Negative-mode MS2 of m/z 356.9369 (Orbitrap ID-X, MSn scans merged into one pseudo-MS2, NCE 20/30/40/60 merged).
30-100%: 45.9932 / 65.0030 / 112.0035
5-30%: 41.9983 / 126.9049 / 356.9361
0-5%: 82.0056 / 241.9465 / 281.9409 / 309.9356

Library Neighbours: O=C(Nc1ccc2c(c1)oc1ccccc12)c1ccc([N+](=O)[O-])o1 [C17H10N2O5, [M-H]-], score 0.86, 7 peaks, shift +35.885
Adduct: [M-H]-
Formula: C11H7IN2O4
Fragments: 112.0035 C4H2NO3-, 65.0030 C4HO-, 45.9932 NO2-
Rdbe: 9
Smiles: O=C(Nc1ccc(I)cc1)c1ccc([N+](=O)[O-])o1
